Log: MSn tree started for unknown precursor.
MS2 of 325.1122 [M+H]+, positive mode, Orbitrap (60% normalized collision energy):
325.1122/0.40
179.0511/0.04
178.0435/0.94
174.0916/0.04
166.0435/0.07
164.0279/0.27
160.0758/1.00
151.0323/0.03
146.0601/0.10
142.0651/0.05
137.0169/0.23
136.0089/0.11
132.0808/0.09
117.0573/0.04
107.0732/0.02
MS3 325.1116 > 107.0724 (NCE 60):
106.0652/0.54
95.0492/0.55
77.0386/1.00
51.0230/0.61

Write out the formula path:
C17H17N4OS+ -(C10H8N3OS)-> C7H9N+
formula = C17H16N4OS
smiles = O=c1cccc2n1CC1CC2CN(c2nc3cnccc3s2)C1
